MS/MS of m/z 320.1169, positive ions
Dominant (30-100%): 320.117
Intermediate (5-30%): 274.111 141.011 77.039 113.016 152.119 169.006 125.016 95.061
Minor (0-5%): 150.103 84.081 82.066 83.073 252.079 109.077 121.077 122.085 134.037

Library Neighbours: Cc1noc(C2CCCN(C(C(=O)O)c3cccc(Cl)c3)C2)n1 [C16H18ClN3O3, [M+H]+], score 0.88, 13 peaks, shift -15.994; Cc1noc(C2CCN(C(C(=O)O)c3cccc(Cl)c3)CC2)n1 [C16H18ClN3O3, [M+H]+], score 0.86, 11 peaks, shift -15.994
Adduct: [M+H]+
Formula: C16H18ClN3O2
Diagnostic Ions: 125.016 = chlorobenzyl, 84.081 = tetrahydropyridinium (piperidine type), 77.039 = phenyl
Smiles: O=C(O)C(c1cccc(Cl)c1)N1CCC(c2cn[nH]c2)CC1
Instrument: Bruker timsTOF Pro 2
Collision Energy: 20/40/60 eV combined
Ccs: 178.6
